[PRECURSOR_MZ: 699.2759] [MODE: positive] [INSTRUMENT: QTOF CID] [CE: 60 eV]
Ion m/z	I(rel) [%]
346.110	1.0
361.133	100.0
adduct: [2M+Na]+
formula: C20H19FN2O2
